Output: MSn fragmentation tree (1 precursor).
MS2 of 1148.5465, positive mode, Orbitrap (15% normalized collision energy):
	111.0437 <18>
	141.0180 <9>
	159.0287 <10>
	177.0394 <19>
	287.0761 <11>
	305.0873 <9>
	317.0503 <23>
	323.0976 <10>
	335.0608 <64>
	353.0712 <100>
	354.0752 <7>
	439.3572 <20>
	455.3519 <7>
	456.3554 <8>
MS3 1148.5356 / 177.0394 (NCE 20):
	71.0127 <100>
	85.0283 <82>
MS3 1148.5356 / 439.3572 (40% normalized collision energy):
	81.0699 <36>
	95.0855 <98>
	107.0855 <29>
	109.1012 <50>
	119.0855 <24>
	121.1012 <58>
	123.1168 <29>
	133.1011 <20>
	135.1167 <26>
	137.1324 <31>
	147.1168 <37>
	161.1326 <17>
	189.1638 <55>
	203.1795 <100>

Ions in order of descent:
C54H86NO25+, minus C24H39NO23 gives C30H47O2+
PRECURSOR_TYPE:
[M+NH4]+
What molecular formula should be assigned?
C54H82O25
Can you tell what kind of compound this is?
Prenol lipids / Terpene glycosides
What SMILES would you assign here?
CC1OC(OC2C(OC3C(OC4C(OC5CCC6(C)C(CCC7(C)C6CC=C6C8CC(C)(C(=O)O)CCC8(C)CCC67C)C5(C)C)OC(C(=O)O)C(O)C4O)OC(C(=O)O)C(O)C3O)OC(C(=O)O)C(O)C2O)C(O)C(O)C1O
